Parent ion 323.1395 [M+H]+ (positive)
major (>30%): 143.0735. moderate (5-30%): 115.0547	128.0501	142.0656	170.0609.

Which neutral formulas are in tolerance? C19H18N2O3 (+1.5 ppm), C8H21ClF2N6O3 (-2.9 ppm), C14H18F4N2O2 (+5.5 ppm); 48 CHNOPSFCl formulas within 10 ppm. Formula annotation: C19H18N2O3. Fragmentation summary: 170.0609 C11H8NO+, 143.0735 C10H9N+, 142.0656 C10H8N+, 128.0501 C9H6N+. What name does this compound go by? N-[3-(hydroxymethyl)-4-methoxyphenyl]-2-methylquinoline-6-carboxamide. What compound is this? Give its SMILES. C(O)c1cc(NC(=O)c2ccc3nc(C)ccc3c2)ccc1OC. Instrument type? Bruker timsTOF Pro 2. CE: 60 eV. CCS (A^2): 182.8.
